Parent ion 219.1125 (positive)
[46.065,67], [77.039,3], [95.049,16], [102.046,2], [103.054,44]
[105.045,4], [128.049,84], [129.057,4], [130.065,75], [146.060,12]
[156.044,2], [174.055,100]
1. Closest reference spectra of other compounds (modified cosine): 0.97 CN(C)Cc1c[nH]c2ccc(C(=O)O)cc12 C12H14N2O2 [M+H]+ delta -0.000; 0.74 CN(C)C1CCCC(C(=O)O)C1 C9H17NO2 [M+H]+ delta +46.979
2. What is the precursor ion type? [M+H]+
3. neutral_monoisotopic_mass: 218.1055
4. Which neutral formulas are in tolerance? C12H14N2O2 (-1.4 ppm), C7H15ClN6 (+2.5 ppm), C7H14F4N2O (+4.6 ppm)
5. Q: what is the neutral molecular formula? C12H14N2O2
6. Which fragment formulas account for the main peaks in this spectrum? 174.055 C10H8NO2+; 130.065 C9H8N+; 128.049 C9H6N+
7. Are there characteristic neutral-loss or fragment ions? 130.065 = indolylmethyl (quinolinium); 77.039 = phenyl
8. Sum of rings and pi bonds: 7
9. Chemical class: Organoheterocyclic compounds / Indoles and derivatives
10. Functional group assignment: carboxylic acid, tertiary amine, benzene ring, indole
11. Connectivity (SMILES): c1cc2c(CN(C)C)c[nH]c2cc1C(=O)O
12. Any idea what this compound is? 3-[(dimethylamino)methyl]-1H-indole-6-carboxylic acid
13. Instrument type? Orbitrap ID-X
14. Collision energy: 60% (normalized)
